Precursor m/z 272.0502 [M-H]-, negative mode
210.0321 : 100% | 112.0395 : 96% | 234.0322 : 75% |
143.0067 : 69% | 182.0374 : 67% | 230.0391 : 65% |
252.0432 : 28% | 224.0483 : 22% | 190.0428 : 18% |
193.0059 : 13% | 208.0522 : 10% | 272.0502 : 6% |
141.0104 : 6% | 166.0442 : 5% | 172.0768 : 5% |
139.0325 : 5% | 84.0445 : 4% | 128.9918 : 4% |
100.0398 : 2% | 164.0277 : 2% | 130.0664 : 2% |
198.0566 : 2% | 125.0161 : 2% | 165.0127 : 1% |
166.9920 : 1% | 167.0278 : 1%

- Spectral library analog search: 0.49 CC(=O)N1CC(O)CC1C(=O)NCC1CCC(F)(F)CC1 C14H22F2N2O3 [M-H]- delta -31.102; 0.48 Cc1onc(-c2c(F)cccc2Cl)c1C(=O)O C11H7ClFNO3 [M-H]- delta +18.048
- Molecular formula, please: C12H13ClFNO3
- Fragment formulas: 234.0322 C12H9ClNO2-, 210.0321 C10H9ClNO2-, 112.0395 C5H6NO2-
- Write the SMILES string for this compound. CC(=O)N(Cc1c(F)cccc1Cl)C(C)C(=O)O
- Instrument: Bruker timsTOF Pro 2
- CE: 20 eV
- CCS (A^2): 180.5
